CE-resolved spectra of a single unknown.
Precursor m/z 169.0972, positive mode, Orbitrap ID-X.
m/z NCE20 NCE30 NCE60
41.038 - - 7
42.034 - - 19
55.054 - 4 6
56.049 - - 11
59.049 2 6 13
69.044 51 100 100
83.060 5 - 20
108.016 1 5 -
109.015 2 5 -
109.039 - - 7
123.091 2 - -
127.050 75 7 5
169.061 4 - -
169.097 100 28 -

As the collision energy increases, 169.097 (C8H13N2O2+) gives way to 69.044 (C3H5N2+) as the dominant ion.
In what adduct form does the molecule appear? [M+H]+. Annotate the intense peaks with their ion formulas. 127.050 C5H7N2O2+, 83.060 C4H7N2+, 69.044 C3H5N2+, 59.049 C3H7O+. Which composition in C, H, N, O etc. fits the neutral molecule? C8H12N2O2. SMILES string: c1nccn1C(C(=O)O)C(C)C.
